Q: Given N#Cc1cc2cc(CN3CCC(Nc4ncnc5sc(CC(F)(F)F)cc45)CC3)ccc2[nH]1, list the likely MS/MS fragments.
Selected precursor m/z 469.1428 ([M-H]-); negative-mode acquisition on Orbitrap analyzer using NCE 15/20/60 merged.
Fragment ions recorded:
Weak:
328.0654
Medium:
212.0099 [C8H4F2N3S-] 232.0159 [C8H5F3N3S-] 275.0769 [C13H12FN4S-] 315.0891 [C13H14F3N4S-] 469.1413 [C23H20F3N6S-]
Strong:
295.0828 [C13H13F2N4S-] 429.1288 [C23H18FN6S-] 449.1351 [C23H19F2N6S-]
